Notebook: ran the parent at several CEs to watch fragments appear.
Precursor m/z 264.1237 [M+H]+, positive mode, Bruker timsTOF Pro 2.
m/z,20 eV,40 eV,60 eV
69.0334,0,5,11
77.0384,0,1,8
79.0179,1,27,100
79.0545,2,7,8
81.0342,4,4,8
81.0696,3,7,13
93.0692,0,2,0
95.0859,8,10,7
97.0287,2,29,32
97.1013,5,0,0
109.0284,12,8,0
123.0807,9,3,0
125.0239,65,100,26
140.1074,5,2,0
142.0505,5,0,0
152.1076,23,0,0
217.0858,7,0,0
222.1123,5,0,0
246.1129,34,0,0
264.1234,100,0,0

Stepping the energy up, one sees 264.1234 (C14H18NO4+) lose its lead to 79.0179 (C5H3O+).
Q: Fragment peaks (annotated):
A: 246.1129 C14H16NO3+, 152.1076 C9H14NO+, 125.0239 C6H5O3+, 109.0284 C6H5O2+, 97.0287 C5H5O2+, 95.0859 C7H11+, 81.0696 C6H9+, 79.0179 C5H3O+
Q: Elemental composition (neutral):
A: C14H17NO4
Q: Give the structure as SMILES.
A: O=C(CC1CC=CCC1)NCc1ccc(C(=O)O)o1
